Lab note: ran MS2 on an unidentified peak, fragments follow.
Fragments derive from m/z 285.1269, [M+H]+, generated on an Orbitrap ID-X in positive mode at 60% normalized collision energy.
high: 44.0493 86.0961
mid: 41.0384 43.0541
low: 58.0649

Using [M+H]+, the arithmetic 285.1269 - 1.0073 gives 284.1196 Da for M.
Mass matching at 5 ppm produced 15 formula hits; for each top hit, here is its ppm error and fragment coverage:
C11H14F2N6O -0.3 ppm, 100%
C13H20N2O3S +0.6 ppm, 100%
C11H22F2N2S2 +1.3 ppm, 100%
C14H13FN6 +3.7 ppm, 100%
C13H20N2O3S or C14H13FN6? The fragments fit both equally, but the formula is C13H20N2O3S (+0.6 ppm, RDBE 5).
Major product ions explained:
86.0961 C5H12N+, loss of C8H9NO3S
44.0493 C2H6N+, loss of C11H15NO3S
43.0541 C3H7+, loss of C10H14N2O3S
41.0384 C3H5+, loss of C10H16N2O3S
Candidate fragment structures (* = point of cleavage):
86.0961 *C(C)NCCC
Conclusion: Articaine, C13H20N2O3S, CCCNC(C)C(=O)Nc1c(C)csc1C(=O)OC.
